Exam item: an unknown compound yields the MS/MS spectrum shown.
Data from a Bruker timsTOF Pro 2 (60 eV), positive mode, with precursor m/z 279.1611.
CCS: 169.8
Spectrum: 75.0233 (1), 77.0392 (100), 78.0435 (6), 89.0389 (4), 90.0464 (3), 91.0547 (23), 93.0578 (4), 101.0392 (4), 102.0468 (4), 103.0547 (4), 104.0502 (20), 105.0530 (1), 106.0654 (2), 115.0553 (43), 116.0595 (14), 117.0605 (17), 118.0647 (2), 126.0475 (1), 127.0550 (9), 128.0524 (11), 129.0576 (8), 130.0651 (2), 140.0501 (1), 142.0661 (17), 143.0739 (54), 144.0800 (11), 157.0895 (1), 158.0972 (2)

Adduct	[M+H]+
Neutral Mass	278.1531
Precursor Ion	C17H19N4+
Fragments	115.0553 C9H7+, 104.0502 C7H6N+, 91.0547 C7H7+, 89.0389 C7H5+, 77.0392 C6H5+
Diagnostic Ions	77.0392 = phenyl
Formula	C17H18N4
Rdbe	11
Groups	aniline nitrogen, benzene ring
Smiles	Cc1cccc(NC(C)c2cn(-c3ccccc3)nn2)c1
